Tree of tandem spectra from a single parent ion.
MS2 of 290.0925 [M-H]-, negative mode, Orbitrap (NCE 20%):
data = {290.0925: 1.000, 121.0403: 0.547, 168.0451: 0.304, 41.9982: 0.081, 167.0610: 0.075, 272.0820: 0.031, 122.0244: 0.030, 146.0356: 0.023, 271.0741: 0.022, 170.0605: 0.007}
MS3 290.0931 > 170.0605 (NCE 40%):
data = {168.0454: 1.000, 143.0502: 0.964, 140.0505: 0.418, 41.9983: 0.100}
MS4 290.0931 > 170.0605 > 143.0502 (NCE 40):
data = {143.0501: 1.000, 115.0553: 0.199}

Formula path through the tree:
C17H12N3O2- -(C6H4N2O)-> C11H8NO- -(CHN)-> C10H7O-
FORMULA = C17H13N3O2
SMILES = O=C(NN=Cc1c(O)ccc2ccccc12)c1ccncc1
